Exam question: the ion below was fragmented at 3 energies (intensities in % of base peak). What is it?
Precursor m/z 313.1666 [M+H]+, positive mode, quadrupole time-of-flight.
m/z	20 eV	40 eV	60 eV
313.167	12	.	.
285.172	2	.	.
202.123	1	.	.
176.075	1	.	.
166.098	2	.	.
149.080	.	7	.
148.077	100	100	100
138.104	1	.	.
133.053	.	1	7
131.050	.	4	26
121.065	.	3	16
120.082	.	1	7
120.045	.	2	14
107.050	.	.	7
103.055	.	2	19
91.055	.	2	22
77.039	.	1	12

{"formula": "C17H20N4O2", "smiles": "O=C(Nc1cnn(CC2CC2)c1)C1NCCOc2ccccc21", "name": "N-[1-(cyclopropylmethyl)-1H-pyrazol-4-yl]-2,3,4,5-tetrahydro-1,4-benzoxazepine-5-carboxamide"}
